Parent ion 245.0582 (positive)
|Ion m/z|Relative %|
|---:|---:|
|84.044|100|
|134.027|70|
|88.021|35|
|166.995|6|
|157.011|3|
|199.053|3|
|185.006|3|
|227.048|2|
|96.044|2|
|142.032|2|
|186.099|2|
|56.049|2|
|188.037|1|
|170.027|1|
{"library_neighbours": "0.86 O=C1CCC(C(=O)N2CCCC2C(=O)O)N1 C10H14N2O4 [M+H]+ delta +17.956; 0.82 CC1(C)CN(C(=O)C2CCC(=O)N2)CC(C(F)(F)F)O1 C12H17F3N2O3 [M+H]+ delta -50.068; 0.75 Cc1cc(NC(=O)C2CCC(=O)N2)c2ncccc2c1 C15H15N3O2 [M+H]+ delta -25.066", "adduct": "[M+H]+", "formula": "C9H12N2O4S", "class": "Carboxylic acids and derivatives / Amino acids, peptides, and analogues", "name": "Pidotimod", "smiles": "O=C1CCC(C(=O)N2CSCC2C(=O)O)N1", "instrument": "Orbitrap ID-X", "collision_energy": "NCE 30%"}
